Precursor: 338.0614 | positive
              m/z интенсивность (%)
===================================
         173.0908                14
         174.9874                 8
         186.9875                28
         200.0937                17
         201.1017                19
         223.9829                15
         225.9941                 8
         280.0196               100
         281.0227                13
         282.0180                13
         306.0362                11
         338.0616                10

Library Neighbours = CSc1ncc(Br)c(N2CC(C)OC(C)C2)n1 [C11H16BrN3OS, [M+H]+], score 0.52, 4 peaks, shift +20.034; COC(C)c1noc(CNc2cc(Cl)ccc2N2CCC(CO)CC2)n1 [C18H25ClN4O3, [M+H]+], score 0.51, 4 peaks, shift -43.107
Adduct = [M+H]+
Formula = C13H16BrN5O
Rdbe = 8
Smiles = COC1CN(c2cc(-n3nc(C)c(Br)c3C)ncn2)C1
Instrument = Bruker timsTOF Pro 2
Collision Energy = 40 eV
Ccs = 172.6
